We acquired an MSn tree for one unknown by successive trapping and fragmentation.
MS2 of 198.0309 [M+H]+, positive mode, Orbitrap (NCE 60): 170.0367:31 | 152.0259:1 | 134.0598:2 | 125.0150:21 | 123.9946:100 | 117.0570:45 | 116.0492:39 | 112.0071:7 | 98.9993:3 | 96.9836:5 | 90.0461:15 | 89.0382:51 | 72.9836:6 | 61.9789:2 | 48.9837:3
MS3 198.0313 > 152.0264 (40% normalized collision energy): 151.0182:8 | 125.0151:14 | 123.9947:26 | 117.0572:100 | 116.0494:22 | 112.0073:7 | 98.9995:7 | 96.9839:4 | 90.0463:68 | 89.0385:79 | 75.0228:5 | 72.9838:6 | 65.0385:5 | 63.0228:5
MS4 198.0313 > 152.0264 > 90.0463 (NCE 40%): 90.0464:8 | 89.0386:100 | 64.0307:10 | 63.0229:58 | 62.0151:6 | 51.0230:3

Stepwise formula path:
C9H9ClNO2+ -(CH2O2)-> C8H7ClN+
{"formula": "C9H8ClNO2", "smiles": "O=C(O)c1cc(C2CC2)c(Cl)cn1"}
